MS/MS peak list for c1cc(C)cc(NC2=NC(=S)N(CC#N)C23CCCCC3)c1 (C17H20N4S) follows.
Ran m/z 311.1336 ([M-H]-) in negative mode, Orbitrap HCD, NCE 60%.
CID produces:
m_z = [57.9751, 106.0657, 131.0607, 284.1226]
rel_int = [100, 18, 5, 73]
ion = ["CNS-", "C7H8N-", "C8H7N2-", "C16H18N3S-"]
